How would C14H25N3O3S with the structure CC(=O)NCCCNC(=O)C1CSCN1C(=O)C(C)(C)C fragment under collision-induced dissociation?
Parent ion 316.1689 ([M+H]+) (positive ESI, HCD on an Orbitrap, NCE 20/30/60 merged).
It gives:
# mz,Abund
316.1681,0.030
232.1116,0.053
200.0741,0.746
173.0744,0.104
172.0792,0.141
129.1022,0.040
117.1022,0.045
100.0754,0.153
88.0212,0.091
86.0598,0.032
85.0647,0.052
57.0697,1.000
41.0385,0.032
